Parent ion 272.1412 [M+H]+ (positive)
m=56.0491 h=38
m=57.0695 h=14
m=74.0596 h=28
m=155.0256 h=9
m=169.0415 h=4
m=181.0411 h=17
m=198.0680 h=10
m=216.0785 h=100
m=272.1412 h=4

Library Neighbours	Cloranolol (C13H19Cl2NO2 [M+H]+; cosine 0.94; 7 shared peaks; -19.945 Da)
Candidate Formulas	C14H22ClNO2 (+0.1 ppm), C12H18FN3O3 (+2.6 ppm), C9H23Cl2N5 (+3.2 ppm); 10 CHNOPSFCl formulas within 5 ppm
Formula	C14H22ClNO2
Precursor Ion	C14H23ClNO2+
Rdbe	4
Smiles	Cc1ccc(Cl)c(OCC(O)CNC(C)(C)C)c1
Name	Bupranolol
Instrument	Orbitrap ID-X
Collision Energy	NCE 30
